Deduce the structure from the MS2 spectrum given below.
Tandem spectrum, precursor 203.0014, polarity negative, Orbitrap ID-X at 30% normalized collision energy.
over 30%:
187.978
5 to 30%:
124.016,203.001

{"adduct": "[M-H]-", "formula": "C7H8O5S", "smiles": "COc1cc(S(=O)(=O)O)ccc1O", "name": "4-hydroxy-3-methoxybenzenesulfonic acid"}
